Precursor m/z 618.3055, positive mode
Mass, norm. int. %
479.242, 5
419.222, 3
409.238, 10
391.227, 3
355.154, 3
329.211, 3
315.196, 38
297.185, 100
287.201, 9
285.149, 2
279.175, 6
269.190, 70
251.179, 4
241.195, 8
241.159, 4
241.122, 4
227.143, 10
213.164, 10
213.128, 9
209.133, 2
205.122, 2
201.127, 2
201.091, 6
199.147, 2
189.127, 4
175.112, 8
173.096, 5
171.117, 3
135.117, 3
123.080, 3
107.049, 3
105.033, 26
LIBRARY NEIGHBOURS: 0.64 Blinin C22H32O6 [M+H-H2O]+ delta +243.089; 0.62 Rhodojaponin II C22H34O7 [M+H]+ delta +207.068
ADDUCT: [M+NH4]+
NEUTRAL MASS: 600.2723
FORMULA: C36H40O8
PRECURSOR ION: C36H44NO8+
FRAGMENTS: 479.242 C29H35O6+; 409.238 C26H33O4+; 315.196 C20H27O3+; 297.185 C20H25O2+; 105.033 C7H5O+
DIAGNOSTIC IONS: 105.033 = benzoyl
CLASS: Lipids and lipid-like molecules > Prenol lipids > Diterpenoids
SMILES: CC(=O)OC12CC(C)C(OC(=O)c3ccccc3)C1C=C(C)C(OC(=O)c1ccccc1)CC(=O)C(C)(C)C=CC(C)C2=O
INSTRUMENT: Orbitrap ID-X
COLLISION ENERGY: NCE 20
